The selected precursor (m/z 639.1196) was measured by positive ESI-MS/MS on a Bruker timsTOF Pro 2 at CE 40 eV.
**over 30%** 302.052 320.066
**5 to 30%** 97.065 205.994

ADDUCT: [2M+H]+
NEUTRAL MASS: 319.0548
FORMULA: C12H17NO5S2
SMILES: CCCC(CNC(=O)c1ccc(S(C)(=O)=O)s1)C(=O)O
